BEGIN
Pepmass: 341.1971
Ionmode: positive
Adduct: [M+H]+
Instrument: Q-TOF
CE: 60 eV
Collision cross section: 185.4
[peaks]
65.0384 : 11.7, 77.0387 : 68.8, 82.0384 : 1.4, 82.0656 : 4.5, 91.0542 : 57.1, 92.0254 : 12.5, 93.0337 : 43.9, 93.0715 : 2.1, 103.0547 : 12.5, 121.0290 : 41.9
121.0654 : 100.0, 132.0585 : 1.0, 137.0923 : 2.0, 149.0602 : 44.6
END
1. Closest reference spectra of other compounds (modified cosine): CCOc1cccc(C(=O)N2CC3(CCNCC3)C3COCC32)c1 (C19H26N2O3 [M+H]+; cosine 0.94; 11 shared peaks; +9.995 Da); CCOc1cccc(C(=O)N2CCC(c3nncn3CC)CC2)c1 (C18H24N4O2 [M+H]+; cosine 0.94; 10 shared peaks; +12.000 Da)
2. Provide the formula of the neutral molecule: C19H24N4O2
3. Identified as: 4-(5-cyclopropyl-1H-1,2,4-triazol-3-yl)-1-(3-ethoxybenzoyl)piperidine
4. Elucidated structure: CCOc1cccc(C(=O)N2CCC(c3n[nH]c(C4CC4)n3)CC2)c1
